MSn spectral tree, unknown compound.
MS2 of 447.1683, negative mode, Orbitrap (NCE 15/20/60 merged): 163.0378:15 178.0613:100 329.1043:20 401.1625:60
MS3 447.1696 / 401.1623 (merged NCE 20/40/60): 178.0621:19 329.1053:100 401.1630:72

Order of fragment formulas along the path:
C21H24FN4O6-, minus CH2O2 gives C20H22FN4O4-
Adduct	[M+HCOO]-
Formula	C20H23FN4O4
Smiles	COCCCn1c(C(=O)Nc2ccc(C)c(F)c2)cc2c(=O)n(C)c(=O)n(C)c21
